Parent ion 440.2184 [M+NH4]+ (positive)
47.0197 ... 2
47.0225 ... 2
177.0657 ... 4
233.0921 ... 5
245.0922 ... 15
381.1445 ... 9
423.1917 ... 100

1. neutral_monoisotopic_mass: 422.1842
2. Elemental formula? C24H26N2O5
3. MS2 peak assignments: 423.1917 C24H27N2O5+, 381.1445 C21H21N2O5+, 245.0922 C13H13N2O3+, 233.0921 C12H13N2O3+, 177.0657 C9H9N2O2+
4. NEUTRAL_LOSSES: H3N (ammonia from the adduct) to 423.1917
5. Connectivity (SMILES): COc1ccc(NC(=O)c2ccco2)cc1NC(=O)COc1cc(C)ccc1C(C)C
6. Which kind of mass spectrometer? Orbitrap ID-X
7. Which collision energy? NCE 15%
